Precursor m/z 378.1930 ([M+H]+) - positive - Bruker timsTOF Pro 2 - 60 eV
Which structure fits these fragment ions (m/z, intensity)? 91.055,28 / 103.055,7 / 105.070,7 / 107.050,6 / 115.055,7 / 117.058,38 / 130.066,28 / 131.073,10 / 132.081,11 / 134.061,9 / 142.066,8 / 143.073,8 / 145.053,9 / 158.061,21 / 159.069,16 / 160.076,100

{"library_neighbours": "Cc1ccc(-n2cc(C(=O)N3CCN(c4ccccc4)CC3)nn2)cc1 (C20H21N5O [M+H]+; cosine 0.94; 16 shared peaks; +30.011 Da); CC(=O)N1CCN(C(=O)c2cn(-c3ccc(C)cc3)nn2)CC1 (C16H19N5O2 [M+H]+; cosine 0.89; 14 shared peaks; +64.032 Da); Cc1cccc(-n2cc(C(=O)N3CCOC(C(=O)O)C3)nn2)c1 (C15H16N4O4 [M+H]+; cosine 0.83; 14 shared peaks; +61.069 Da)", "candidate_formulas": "C21H23N5O2 (+1.5 ppm), C18H24FN5O3 (-1.6 ppm), C13H27N7O4S (+3.2 ppm), C18H27N5O2S (-7.5 ppm), C14H28N5O5P (+7.7 ppm); 61 CHNOPSFCl formulas within 10 ppm", "formula": "C21H23N5O2", "fragments": "160.076 C10H10NO+; 130.066 C9H8N+; 117.058 C8H7N+", "smiles": "COc1cccc(N2CCN(C(=O)c3cn(-c4ccc(C)cc4)nn3)CC2)c1"}
